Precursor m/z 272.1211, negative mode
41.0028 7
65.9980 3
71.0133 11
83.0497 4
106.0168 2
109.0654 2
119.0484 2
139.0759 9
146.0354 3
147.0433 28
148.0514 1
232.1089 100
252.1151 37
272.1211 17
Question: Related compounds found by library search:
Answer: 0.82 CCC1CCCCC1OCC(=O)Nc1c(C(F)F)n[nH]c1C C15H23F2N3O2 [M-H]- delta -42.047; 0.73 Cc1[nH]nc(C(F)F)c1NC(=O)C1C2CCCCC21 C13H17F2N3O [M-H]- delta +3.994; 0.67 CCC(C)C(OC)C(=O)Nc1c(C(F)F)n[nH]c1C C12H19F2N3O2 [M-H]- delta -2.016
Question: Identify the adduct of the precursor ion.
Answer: [M-H]-
Question: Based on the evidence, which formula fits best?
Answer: C12H17F2N3O2
Question: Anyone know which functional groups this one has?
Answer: amide, pyrazole
Question: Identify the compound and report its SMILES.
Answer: Cc1[nH]nc(C(F)F)c1NC(=O)CC1CCOCC1
Question: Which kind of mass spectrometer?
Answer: Orbitrap ID-X
Question: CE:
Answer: merged NCE 15/20/60
